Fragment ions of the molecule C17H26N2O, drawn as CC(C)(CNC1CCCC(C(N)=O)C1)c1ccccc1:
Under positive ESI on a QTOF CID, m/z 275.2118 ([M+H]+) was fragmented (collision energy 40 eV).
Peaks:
large (above 30% of base peak): 91.0547	126.0919
medium (5-30%): 81.0703	83.0859	105.0703
small (below 5%): 98.0969	108.0812	109.0650	133.1018	138.0913
